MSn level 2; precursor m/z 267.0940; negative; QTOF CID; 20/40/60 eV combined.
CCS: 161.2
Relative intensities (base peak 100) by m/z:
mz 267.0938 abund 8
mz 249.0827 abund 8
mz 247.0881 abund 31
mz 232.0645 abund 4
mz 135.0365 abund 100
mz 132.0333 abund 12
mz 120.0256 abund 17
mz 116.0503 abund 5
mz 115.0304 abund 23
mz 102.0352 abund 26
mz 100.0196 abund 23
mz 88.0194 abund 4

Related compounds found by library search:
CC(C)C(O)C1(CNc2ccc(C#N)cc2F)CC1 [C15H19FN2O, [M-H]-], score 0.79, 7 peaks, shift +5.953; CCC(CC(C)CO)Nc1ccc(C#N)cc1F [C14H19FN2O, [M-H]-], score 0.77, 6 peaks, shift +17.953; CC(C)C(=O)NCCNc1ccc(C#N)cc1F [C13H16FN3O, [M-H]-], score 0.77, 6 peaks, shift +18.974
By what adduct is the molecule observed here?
[M-H]-
Monoisotopic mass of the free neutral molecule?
268.1012
Which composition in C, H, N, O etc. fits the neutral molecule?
C16H13FN2O
Formula, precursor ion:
C16H12FN2O-
Propose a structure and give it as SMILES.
N#Cc1ccc(NC2c3ccccc3CC2O)c(F)c1
